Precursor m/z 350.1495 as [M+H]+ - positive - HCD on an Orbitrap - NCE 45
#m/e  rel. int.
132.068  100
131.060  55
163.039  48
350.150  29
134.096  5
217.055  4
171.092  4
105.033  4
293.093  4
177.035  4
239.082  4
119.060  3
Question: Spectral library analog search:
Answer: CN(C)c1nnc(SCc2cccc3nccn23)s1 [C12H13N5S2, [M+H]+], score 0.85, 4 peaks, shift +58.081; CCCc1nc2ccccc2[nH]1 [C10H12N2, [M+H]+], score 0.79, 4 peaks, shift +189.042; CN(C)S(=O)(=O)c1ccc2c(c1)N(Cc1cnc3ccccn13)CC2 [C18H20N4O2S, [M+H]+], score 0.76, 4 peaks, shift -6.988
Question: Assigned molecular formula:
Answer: C20H19N3O3
Question: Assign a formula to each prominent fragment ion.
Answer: 163.039 C9H7O3+, 132.068 C8H8N2+, 131.060 C8H7N2+
Question: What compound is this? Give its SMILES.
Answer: COC(=O)c1ccc(C(=O)N(Cc2cnc3ccccn23)C2CC2)cc1
